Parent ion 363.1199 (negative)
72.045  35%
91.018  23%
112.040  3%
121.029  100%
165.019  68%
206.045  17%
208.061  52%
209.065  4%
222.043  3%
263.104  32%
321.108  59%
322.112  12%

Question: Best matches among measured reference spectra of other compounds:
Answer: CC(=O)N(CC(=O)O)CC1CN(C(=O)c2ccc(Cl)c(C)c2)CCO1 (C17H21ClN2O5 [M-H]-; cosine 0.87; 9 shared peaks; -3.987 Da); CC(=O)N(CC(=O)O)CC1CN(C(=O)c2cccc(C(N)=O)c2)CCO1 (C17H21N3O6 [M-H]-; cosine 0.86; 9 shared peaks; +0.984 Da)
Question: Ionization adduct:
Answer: [M-H]-
Question: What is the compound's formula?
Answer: C17H20N2O7
Question: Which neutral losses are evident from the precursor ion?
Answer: C2H2O (ketene) to 321.108
Question: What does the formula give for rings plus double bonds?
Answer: 9
Question: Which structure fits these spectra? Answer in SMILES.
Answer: CC(=O)N(CC(=O)O)CC1CN(C(=O)c2ccc3c(c2)OCO3)CCO1
Question: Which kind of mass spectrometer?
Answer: Bruker timsTOF Pro 2
Question: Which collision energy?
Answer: 40 eV
Question: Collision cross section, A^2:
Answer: 250.8
